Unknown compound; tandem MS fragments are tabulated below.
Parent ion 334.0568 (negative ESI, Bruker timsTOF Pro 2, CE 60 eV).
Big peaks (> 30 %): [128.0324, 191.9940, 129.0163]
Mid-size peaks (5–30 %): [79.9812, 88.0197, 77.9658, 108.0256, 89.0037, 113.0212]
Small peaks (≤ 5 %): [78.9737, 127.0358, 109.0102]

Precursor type [M-H]-; M(neutral) = 334.0568 + 1.0073 = 335.0641 Da.
84 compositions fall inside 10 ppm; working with C13H15F2NO5S (+0.5 ppm; RDBE 6).
Candidate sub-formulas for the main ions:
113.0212 C6H3F2-, loss of C7H11NO5S
79.9812 H2NO2S-, loss of C13H12F2O3
78.9737 HNO2S-, loss of C13H13F2O3
77.9658 NO2S-, loss of C13H14F2O3
Formula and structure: C13H15F2NO5S; O=C(O)CC1(NS(=O)(=O)c2ccc(F)c(F)c2)CCOCC1
